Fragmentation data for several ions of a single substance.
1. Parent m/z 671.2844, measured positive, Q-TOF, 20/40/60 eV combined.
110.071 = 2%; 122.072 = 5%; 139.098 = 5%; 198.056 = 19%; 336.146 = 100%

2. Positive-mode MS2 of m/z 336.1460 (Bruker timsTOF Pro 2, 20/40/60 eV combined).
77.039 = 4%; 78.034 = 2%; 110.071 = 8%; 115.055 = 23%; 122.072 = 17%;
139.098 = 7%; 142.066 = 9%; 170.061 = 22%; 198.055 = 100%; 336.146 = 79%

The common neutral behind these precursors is 335.1386 from 671.2844 as [2M+H]+; 335.1387 from 336.1460 as [M+H]+.
FORMULA	C18H17N5O2
FRAGMENTS	from the [2M+H]+ precursor, 336.146 C18H18N5O2+, 198.056 C12H8NO2+, 139.098 C6H11N4+, 122.072 C6H8N3+
SMILES	O=C(NCc1nnc2n1CCC2)c1cccnc1Oc1ccccc1
